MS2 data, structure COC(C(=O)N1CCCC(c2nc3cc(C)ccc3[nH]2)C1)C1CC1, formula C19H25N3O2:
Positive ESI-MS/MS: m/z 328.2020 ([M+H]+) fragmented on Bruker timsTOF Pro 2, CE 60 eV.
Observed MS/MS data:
[85.065,13] [106.066,13] [133.076,11] [145.076,57] [146.084,52] [157.076,12] [159.092,100] [170.084,28] [171.092,39] [172.098,22] [183.092,32] [184.098,19] [185.108,89] [187.123,31] [197.108,11] [199.123,21]
Ion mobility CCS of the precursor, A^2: 178.7
